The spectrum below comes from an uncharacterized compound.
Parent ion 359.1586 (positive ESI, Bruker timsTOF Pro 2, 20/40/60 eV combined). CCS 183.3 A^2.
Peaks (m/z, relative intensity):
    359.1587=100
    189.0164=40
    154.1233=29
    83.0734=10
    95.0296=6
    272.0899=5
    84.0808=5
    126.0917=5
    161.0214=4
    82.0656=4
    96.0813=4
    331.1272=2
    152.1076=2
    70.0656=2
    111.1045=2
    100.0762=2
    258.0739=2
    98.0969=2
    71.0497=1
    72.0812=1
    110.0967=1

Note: [M+H]+ assumed; M = 359.1586 - 1.0073 = 358.1513 Da.
Mass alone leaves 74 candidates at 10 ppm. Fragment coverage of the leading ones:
C12H27N2O8P +2.3 ppm, 93%
C17H21F3N2O3 +2.5 ppm, 99%
C15H18N8O3 +3.2 ppm, 95%
C11H23FN4O8 +3.7 ppm, 93%
C12H22ClF3N6O +4.9 ppm, 92%
Fragment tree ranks C17H21F3N2O3 first (+2.5 ppm, RDBE 7).
Peak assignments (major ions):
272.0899 C13H13F3NO2+, loss of C4H9NO
189.0164 C8H4F3O2+, loss of C9H18N2O
161.0214 C7H4F3O+, loss of C10H18N2O2
154.1233 C9H16NO+, loss of C8H6F3NO2
126.0917 C7H12NO+, loss of C10H10F3NO2
84.0808 C5H10N+, loss of C12H12F3NO3; tetrahydropyridinium (piperidine type)
83.0734 C5H9N+, loss of C12H13F3NO3
ID: O=C(NC1CCN(C2CCOC2)CC1)c1ccc(OC(F)(F)F)cc1  FORMULA: C17H21F3N2O3
